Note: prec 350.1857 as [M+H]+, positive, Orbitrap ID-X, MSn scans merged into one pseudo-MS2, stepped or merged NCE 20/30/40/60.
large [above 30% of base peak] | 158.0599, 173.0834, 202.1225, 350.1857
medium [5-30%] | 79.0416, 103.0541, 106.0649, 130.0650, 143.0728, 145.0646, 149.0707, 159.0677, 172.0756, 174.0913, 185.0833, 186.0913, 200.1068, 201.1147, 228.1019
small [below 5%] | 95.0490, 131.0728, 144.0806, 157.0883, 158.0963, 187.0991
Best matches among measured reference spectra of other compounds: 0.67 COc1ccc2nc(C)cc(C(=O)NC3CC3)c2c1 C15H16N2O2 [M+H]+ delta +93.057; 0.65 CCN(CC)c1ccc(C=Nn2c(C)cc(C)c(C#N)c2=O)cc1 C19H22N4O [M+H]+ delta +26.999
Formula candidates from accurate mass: C11H21F2N9O2 (-0.6 ppm), C21H23N3O2 (-1.7 ppm), C10H25F2N5O6 (+3.2 ppm), C14H28FN5S2 (+4.0 ppm), C15H29Cl2N5 (-4.5 ppm); 18 CHNOPSFCl formulas within 5 ppm
Formula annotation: C21H23N3O2
Annotate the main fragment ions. 228.1019 C14H14NO2+; 202.1225 C13H16NO+; 173.0834 C11H11NO+
Give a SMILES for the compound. CCn1cc(-c2ccc(OC)cc2)cc1C(=O)NC(C)c1cccnc1
So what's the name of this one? 1-ETHYL-4-(4-METHOXYPHENYL)-N-[1-(PYRIDIN-3-YL)ETHYL]-1H-PYRROLE-2-CARBOXAMIDE
